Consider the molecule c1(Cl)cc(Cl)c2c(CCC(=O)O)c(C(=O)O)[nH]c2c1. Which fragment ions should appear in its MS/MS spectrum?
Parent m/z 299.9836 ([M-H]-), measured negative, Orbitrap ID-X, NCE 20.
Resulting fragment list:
mass: [183.972,212.003,255.992,299.982]
y: [0.16,0.05,1.00,0.05]
annotation: ["C8H4Cl2N-","C10H8Cl2N-","C11H8Cl2NO2-","C12H8Cl2NO4-"]
